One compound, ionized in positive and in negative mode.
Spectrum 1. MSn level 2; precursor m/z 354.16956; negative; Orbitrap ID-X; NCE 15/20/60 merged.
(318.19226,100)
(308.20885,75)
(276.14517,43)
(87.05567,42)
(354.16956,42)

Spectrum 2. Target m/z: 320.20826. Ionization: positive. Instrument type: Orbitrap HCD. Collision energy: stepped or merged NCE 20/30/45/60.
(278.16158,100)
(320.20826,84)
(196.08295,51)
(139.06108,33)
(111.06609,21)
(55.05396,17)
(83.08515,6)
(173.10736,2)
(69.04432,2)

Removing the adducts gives 319.2002 from 354.16956 as [M+Cl]-; 319.2010 from 320.20826 as [M+H]+.
Formula	C16H25N5O2
Fragments	from the [M+Cl]- precursor, 318.19226 C16H24N5O2-, 276.14517 C13H18N5O2-
Smiles	CC(C)n1c(NC2CCCCC2)nc2c1c(=O)n(C)c(=O)n2C
